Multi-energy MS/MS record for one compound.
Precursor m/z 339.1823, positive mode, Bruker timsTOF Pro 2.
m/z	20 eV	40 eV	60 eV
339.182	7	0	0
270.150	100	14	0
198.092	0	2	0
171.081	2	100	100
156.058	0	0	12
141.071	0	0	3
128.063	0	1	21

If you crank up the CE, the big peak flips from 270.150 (C17H20NO2+) to 171.081 (C12H11O+).
ADDUCT	[M+H]+
FRAGMENTS	270.150 C17H20NO2+, 171.081 C12H11O+, 128.063 C10H8+
FORMULA	C19H22N4O2
SMILES	COc1ccc2cccc(CC(=O)NC(C)CCn3cncn3)c2c1
NAME	2-(7-methoxynaphthalen-1-yl)-N-[4-(1H-1,2,4-triazol-1-yl)butan-2-yl]acetamide
